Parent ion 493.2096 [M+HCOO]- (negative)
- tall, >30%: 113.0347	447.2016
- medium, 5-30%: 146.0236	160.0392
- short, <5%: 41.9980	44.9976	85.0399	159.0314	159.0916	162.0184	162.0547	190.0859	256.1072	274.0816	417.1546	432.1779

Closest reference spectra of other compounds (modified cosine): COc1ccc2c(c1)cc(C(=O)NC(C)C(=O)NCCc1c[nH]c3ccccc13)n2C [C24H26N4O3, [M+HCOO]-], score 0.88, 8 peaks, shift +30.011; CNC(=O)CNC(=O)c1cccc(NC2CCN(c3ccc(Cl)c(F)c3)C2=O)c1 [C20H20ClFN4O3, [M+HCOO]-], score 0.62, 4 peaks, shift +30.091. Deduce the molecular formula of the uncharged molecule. C25H28N4O4. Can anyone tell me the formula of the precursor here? C26H29N4O6-. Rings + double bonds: 14. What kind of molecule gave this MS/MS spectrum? Carboxylic acids and derivatives. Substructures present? amide; methoxy; benzene ring; indole. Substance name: N-((2S)-1-((2-(1H-indol-3-yl)ethyl)amino)-1-oxopropan-2-yl)-4,7-dimethoxy-1-methyl-1H-indole-2-carboxamide. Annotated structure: COc1ccc(OC)c2c1cc(C(=O)NC(C)C(=O)NCCc1c[nH]c3ccccc13)n2C. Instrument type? Orbitrap ID-X. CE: merged NCE 15/20/60.
